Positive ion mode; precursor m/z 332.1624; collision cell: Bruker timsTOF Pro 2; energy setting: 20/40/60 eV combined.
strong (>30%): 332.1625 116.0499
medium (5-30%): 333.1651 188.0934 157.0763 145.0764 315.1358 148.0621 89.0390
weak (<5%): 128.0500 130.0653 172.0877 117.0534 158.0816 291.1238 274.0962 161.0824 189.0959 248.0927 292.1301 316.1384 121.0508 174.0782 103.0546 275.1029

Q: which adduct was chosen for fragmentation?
[M+H]+
Which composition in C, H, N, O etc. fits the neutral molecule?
C18H17N7
Structure, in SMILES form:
Cc1nc(CNc2ncnc3c2ncn3C2CC2)nc2ccccc12
